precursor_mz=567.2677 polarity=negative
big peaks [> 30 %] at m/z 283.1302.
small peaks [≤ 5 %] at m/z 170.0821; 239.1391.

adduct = [2M-H]-
formula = C13H20N2O5
smiles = CC(C)N1CC(C(=O)N2CCOCC2C(=O)O)CC1=O
instrument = Bruker timsTOF Pro 2
collision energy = 20 eV
ccs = 231.5
